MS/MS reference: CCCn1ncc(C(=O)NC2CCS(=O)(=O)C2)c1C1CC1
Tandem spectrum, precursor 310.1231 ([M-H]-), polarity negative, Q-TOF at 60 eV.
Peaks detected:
big peaks [above 30% of base peak]: [63.9644; 78.9861; 107.0619]
small peaks [below 5%]: [96.0485; 149.1097]
CCS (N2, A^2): 177.8
